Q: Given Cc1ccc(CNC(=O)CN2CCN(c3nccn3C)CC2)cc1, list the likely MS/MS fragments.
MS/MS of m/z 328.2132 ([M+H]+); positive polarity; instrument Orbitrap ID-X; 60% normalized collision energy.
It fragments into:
[70.0648]=6 [80.0490]=12 [82.0647]=56 [83.0599]=3 [97.0756]=3 [98.0709]=100 [105.0695]=52 [110.0709]=10 [122.0709]=32 [124.0865]=34 [136.0865]=3 [138.0896]=3 [148.0866]=3 [179.1291]=15
